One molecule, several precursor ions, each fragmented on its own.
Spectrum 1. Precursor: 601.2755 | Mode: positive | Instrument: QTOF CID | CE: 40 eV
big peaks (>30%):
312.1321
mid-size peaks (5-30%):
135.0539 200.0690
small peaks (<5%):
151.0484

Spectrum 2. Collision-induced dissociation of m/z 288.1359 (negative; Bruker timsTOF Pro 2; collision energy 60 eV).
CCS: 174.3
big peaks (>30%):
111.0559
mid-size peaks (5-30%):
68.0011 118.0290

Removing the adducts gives 289.1431 from 601.2755 as [2M+Na]+; 289.1432 from 288.1359 as [M-H]-.
{"formula": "C15H19N3O3", "fragments": "from the [2M+Na]+ precursor, 312.1321 C15H19N3NaO3+", "name": "2-methyl-N-{4-[4-(propan-2-yloxy)phenyl]-1,2,5-oxadiazol-3-yl}propanamide", "smiles": "CC(C)Oc1ccc(-c2nonc2NC(=O)C(C)C)cc1"}
